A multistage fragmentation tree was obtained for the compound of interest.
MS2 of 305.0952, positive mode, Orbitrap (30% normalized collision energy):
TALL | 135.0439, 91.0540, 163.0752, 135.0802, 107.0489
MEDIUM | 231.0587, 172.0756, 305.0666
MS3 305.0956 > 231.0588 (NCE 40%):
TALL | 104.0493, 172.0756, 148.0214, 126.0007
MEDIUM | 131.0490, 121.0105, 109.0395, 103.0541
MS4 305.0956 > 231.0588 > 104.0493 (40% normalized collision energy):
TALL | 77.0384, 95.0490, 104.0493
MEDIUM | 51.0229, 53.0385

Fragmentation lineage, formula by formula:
C15H17N2O3S+ -(C3H6O2)-> C12H11N2OS+
Which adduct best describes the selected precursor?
[M+H]+
Which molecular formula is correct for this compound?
C15H16N2O3S
Name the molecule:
ETHYL 2-[(4-HYDROXY-6-METHYLPYRIMIDIN-2-YL)SULFANYL]-2-PHENYLACETATE
Enter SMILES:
c1ccccc1C(Sc1nc(=O)cc(C)[nH]1)C(=O)OCC
